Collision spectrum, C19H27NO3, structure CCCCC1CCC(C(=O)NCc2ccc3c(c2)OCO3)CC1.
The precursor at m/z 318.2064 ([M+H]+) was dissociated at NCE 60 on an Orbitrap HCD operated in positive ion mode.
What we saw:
high [> 30 %]: [135.045 [C8H7O2+]]
mid [5–30 %]: [79.054 [C6H7+],83.086 [C6H11+]]
low [≤ 5 %]: [55.054 [C4H7+],95.049 [C6H7O+],105.034 [C7H5O+],132.081 [C9H10N+]]
